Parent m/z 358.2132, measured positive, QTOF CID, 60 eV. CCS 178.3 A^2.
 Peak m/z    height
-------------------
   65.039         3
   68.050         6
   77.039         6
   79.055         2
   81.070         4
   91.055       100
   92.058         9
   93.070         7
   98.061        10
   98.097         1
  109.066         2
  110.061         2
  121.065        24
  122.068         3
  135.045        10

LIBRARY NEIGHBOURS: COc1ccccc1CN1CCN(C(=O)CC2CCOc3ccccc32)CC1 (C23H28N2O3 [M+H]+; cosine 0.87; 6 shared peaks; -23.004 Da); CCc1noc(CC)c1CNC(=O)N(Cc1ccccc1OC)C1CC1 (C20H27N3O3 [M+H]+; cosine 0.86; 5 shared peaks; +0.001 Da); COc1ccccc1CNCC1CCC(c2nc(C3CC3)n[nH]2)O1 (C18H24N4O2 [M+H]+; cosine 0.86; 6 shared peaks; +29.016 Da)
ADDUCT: [M+H]+
FORMULA: C20H27N3O3
SMILES: COc1ccccc1C1(CNC(=O)NCc2c(C)noc2C)CCCC1
NAME: 1-[(3,5-dimethyl-1,2-oxazol-4-yl)methyl]-3-{[1-(2-methoxyphenyl)cyclopentyl]methyl}urea
